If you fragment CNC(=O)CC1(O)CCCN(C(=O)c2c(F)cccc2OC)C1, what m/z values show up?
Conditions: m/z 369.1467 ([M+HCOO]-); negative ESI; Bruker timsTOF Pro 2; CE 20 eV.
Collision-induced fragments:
145.043	5
176.037	3
218.063	28	C12H9FNO2-
230.082	99	C13H12NO3-
250.090	100	C13H13FNO3-
251.086	6	C12H12FN2O3-
272.108	3
303.133	28	C16H19N2O4-
303.140	8
323.141	66	C16H20FN2O4-
